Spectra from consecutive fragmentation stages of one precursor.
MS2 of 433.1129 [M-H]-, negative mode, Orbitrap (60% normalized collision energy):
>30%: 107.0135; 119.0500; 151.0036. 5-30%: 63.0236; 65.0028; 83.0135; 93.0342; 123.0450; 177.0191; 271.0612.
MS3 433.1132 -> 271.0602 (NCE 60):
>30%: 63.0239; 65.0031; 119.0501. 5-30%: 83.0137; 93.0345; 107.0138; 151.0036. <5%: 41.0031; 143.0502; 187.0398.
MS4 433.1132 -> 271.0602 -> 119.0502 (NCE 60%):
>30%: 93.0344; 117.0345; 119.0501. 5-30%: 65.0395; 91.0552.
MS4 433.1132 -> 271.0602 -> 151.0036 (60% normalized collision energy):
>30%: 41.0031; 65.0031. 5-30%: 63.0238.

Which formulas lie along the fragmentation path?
C21H21O10- -(C6H10O5)-> C15H11O5- -(C7H4O4)-> C8H7O-
C21H21O10- -(C6H10O5)-> C15H11O5- -(C8H8O)-> C7H3O4-
Question: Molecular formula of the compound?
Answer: C21H22O10
Question: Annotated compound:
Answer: Prunin
Question: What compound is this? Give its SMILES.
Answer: O=C1CC(c2ccc(O)cc2)Oc2cc(OC3OC(CO)C(O)C(O)C3O)cc(O)c21
Question: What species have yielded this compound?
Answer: Prunus avium, Prunus davidiana and others
